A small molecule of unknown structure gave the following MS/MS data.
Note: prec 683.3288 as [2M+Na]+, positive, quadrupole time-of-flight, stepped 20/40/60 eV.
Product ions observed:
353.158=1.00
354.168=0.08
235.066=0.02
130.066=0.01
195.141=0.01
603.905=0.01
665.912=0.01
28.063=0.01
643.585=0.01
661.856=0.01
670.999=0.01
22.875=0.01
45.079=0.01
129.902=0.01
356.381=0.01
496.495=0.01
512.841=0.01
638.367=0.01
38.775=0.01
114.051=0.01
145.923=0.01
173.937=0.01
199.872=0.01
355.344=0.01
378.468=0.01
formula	C17H22N4O3
smiles	CCc1ccoc1C(=O)N1CCC(c2cc(O)nc(N(C)C)n2)C1
name	2-(dimethylamino)-6-[1-(3-ethylfuran-2-carbonyl)pyrrolidin-3-yl]pyrimidin-4-ol
